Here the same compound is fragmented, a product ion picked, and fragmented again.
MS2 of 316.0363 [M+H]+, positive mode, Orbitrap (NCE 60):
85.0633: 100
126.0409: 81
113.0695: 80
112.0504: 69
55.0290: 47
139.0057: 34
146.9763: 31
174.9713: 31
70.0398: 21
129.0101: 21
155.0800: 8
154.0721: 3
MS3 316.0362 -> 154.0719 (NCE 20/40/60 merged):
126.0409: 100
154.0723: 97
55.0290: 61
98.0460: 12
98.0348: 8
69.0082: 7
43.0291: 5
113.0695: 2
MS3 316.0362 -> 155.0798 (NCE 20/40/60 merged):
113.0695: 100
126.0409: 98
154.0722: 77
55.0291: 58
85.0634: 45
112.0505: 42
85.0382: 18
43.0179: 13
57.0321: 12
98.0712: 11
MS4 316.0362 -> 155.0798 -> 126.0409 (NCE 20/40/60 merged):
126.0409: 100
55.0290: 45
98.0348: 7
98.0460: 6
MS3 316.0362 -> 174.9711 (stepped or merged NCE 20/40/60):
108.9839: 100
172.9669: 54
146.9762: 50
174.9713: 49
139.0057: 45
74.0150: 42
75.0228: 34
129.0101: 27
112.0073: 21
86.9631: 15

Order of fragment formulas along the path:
C11H12Cl2N5O2+ -(C6H4Cl2O)-> C5H8N5O+
C11H12Cl2N5O2+ -(C6H3Cl2O)-> C5H9N5O+ -(C2H5)-> C3H4N5O+
C11H12Cl2N5O2+ -(C4H7N5O)-> C7H5Cl2O+
Q: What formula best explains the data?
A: C11H11Cl2N5O2
Q: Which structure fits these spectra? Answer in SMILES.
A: c1cc(Cl)cc(Cl)c1OCC(=O)Nc1nnn(CC)n1
Q: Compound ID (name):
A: 2-(2,4-dichlorophenoxy)-N-(2-ethyl-2H-tetrazol-5-yl)acetamide
